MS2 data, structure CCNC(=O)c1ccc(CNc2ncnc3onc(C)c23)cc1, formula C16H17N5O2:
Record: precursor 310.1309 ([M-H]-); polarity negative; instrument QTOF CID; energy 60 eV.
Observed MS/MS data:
       mz         I
-------------------
  106.041       100
  148.038        80
  147.031        36
  149.046        32
  117.045        16
  122.036        15
  141.045        11
  105.033        10
  148.078         7
  147.044         6
  143.061         5
  175.089         5
  238.072         5
  161.047         5
  120.044         5
  131.036         4
  119.026         4
   92.048         4
Ion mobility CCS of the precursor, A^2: 191.2
